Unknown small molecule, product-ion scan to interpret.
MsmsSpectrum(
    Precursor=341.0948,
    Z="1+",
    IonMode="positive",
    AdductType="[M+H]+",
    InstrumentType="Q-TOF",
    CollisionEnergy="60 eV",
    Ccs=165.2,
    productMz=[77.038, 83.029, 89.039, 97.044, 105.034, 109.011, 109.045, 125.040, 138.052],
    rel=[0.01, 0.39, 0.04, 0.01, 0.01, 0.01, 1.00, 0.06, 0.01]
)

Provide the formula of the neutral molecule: C13H16F4N2O2S. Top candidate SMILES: C1CC(N)CN(S(=O)(=O)c2cccc(C)c2F)C1C(F)(F)F. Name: 1-(2-fluoro-3-methylbenzenesulfonyl)-6-(trifluoromethyl)piperidin-3-amine.
